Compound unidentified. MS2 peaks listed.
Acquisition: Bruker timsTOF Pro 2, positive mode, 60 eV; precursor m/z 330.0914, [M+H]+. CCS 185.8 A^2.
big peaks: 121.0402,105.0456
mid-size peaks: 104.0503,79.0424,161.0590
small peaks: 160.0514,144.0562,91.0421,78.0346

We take [M+H]+, so the intact neutral weighs 330.0914 - 1.0073 = 329.0841 Da.
My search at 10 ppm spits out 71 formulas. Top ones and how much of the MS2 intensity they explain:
C9H15N9OS2 +0.1 ppm, 100%
C16H13ClFN5 -0.7 ppm, 100%
C16H15N3O3S +2.2 ppm, 100%
C12H15N3O8 -5.4 ppm, 100%
Peak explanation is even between C16H15N3O3S and C12H15N3O8. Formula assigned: C16H15N3O3S (+2.2 ppm, RDBE 11).
Key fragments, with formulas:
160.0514 C8H6N3O+, loss of C8H10O2S
144.0562 C8H6N3+, loss of C8H10O3S
79.0424 C5H5N+, loss of C11H11N2O3S
The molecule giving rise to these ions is Cc1ccc(C)c(S(=O)(=O)Nc2cc(-c3cccnc3)on2)c1 (C16H15N3O3S).
